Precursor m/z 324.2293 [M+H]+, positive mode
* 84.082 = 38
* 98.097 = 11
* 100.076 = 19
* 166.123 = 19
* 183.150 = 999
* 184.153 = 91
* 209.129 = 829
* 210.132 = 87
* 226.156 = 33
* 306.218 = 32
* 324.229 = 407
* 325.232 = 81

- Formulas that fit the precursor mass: C15H34NO4P (-1.6 ppm), C17H29N3O3 (+3.5 ppm), C17H29F4N (-4.9 ppm), C12H27F2N7O (-7.7 ppm); 16 CHNOPSFCl formulas within 10 ppm
- What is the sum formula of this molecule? C17H29N3O3
- Which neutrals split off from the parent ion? H2O (water) to 306.218
- Which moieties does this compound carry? lactam; alcohol; urea; piperidine
- Structure, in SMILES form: O=C(NC1CCC(O)CC1)N1CCC(N2CCCCC2=O)CC1
- Instrument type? Bruker timsTOF Pro 2
- Which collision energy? 20 eV
- CCS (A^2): 184.0
